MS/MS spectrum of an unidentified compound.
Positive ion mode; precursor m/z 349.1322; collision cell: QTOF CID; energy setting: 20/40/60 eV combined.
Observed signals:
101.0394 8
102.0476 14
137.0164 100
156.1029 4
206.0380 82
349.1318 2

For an [M+H]+ ion, the uncharged species has mass 349.1322 - 1.0073 = 348.1249 Da.
Against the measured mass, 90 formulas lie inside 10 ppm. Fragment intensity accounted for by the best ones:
C10H21N8O2PS +1.0 ppm, 100%
C18H21ClN2O3 +2.5 ppm, 100%
C17H21N2O4P +3.0 ppm, 100%
C16H18ClFN6 -4.7 ppm, 98%
Fragment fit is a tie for C18H21ClN2O3 and C17H21N2O4P. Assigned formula C18H21ClN2O3 (+2.5 ppm, RDBE 9).
Annotated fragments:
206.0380 C11H9ClNO+, loss of C7H13NO2
156.1029 C8H14NO2+, loss of C10H8ClNO
Explained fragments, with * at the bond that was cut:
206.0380 *Cc1nc(C)c(-c2ccc(Cl)cc2)o1
156.1029 *CN(C1CCC1)C(C)C(=O)O
Hence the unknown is Cc1nc(CN(C2CCC2)C(C)C(=O)O)oc1-c1ccc(Cl)cc1, corresponding to C18H21ClN2O3.
Alternative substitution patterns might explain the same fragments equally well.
